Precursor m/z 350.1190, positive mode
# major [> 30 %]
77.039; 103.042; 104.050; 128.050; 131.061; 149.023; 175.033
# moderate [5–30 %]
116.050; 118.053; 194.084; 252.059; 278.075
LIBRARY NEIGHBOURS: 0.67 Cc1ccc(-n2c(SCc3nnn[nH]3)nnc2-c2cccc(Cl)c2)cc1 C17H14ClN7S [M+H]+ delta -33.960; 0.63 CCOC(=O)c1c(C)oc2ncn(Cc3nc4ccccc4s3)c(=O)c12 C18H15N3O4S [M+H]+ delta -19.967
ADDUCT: [M+H]+
FORMULA: C17H15N7S
FRAGMENTS: 252.059 C14H10N3S+, 175.033 C9H7N2S+, 77.039 C6H5+
GROUPS: thioether, benzene ring
SMILES: Cn1nnc(CSc2nnc(-c3ccccc3)n2-c2ccccc2)n1
INSTRUMENT: Bruker timsTOF Pro 2
COLLISION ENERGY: 60 eV
CCS: 180.5
